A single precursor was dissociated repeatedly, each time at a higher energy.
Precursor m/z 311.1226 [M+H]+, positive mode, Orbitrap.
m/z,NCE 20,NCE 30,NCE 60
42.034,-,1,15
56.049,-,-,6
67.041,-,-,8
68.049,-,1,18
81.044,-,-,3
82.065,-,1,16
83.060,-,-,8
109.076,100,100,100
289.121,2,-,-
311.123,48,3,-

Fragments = 109.076 C6H9N2+, 42.034 C2H4N+
Formula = C13H13F3N6
Smiles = Cn1cc(CCNc2nccn3nc(C(F)(F)F)cc23)cn1
